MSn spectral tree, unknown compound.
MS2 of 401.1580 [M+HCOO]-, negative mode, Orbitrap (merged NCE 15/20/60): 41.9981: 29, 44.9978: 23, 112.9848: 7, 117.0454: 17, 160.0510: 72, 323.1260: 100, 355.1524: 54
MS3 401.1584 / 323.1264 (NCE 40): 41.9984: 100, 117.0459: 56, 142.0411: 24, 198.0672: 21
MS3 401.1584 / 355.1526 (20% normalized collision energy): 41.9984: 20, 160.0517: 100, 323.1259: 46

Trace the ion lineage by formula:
C18H21N6O5-, minus C2H6O3 gives C16H15N6O2-
C18H21N6O5-, minus CH2O2 gives C17H19N6O3-
Formula: C17H20N6O3
Smiles: CCn1c(C2CC(OC)CN2C(=O)c2ccc3nccn3c2)n[nH]c1=O
